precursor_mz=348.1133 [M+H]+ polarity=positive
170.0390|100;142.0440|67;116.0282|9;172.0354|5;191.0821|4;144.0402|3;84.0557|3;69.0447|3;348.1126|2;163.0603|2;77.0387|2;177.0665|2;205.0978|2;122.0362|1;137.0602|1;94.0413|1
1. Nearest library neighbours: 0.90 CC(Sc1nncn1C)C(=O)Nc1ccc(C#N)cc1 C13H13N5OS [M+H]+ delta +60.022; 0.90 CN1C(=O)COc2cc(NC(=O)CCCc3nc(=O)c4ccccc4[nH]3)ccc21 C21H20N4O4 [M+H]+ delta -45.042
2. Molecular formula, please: C15H17N5O3S
3. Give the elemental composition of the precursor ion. C15H18N5O3S+
4. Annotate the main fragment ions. 191.0821 C10H11N2O2+; 142.0440 C5H8N3S+; 116.0282 C3H6N3S+
5. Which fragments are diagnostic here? 77.0387 = phenyl
6. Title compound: 3-(3,4-dimethoxyphenyl)-5-{1-[(4-methyl-4H-1,2,4-triazol-3-yl)sulfanyl]ethyl}-1,2,4-oxadiazole
7. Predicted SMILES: COc1ccc(-c2noc(C(C)Sc3nncn3C)n2)cc1OC
8. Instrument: Bruker timsTOF Pro 2
9. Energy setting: stepped 20/40/60 eV
10. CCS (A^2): 184.1
